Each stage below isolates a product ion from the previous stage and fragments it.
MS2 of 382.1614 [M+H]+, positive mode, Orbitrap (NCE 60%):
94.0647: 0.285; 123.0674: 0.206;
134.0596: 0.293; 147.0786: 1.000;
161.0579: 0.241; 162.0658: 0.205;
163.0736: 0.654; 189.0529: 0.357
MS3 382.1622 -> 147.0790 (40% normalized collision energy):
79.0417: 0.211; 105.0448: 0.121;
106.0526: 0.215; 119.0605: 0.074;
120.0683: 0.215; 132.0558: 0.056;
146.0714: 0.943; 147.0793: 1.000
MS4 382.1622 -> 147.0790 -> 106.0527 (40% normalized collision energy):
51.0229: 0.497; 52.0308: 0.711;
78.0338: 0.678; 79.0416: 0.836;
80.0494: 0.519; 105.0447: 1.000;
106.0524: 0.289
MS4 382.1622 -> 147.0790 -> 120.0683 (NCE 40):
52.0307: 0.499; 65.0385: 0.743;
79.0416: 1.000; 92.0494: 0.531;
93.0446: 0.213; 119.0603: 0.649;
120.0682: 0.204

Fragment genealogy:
C18H20N7O3+ -(C10H11N4O3)-> C8H9N3+ -(C2H3N)-> C6H6N2+
C18H20N7O3+ -(C10H11N4O3)-> C8H9N3+ -(CHN)-> C7H8N2+
Q: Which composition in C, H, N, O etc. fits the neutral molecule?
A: C18H19N7O3
Q: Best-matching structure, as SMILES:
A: COc1ccc(NC(=O)NCc2cccc(C(N)=O)c2)cc1-n1nnnc1C
